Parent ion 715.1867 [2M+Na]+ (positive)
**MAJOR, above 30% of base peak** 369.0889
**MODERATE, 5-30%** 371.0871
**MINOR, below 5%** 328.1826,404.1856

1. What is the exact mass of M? 346.0987
2. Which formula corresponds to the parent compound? C17H18N2O4S
3. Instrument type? Bruker timsTOF Pro 2
4. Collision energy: stepped 20/40/60 eV
5. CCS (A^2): 261.5
